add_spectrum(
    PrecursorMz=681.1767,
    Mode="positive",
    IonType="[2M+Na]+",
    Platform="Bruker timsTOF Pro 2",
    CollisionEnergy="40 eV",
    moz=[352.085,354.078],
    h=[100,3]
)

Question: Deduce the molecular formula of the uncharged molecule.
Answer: C15H15N5O2S
